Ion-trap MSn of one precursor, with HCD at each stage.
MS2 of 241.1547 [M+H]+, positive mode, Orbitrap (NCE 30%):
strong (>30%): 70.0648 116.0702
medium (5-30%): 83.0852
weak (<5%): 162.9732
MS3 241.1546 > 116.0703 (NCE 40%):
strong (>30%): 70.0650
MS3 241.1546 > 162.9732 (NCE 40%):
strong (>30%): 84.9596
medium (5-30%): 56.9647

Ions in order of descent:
C12H21N2O3+ -(C7H11NO)-> C5H10NO2+
Top-ranked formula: C12H20N2O3. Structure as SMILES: O=C(O)C1CCCN1C(=O)NC1CCCCC1.
